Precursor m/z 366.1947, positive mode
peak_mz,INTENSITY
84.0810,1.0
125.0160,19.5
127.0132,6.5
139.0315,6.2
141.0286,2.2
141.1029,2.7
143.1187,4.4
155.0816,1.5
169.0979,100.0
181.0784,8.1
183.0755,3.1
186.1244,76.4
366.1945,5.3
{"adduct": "[M+H]+", "formula": "C19H28ClN3O2", "precursor_ion": "C19H29ClN3O2+", "fragments": "186.1244 C8H16N3O2+, 181.0784 C11H14Cl+, 169.0979 C8H13N2O2+, 139.0315 C8H8Cl+, 125.0160 C7H6Cl+", "smiles": "CNC(=O)C1CCCN(C(=O)NC(CC(C)C)c2ccc(Cl)cc2)C1", "instrument": "Bruker timsTOF Pro 2", "collision_energy": "20 eV", "ccs": "190.2"}
